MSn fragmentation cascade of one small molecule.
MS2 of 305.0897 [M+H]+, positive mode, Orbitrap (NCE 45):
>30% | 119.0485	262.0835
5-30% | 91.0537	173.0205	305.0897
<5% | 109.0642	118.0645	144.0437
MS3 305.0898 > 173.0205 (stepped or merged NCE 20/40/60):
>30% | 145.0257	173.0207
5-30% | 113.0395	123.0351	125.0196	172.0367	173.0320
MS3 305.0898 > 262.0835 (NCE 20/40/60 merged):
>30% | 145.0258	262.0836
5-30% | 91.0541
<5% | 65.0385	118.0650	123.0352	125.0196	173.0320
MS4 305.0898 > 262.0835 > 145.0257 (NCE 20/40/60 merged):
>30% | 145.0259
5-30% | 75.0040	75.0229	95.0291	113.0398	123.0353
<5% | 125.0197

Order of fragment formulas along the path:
C16H12F3N2O+ -(CHNO)-> C15H11F3N+ -(C8H7N)-> C7H4F3+
Molecular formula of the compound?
C16H11F3N2O
Candidate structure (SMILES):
Cc1ccc(-c2nnc(-c3ccc(C(F)(F)F)cc3)o2)cc1
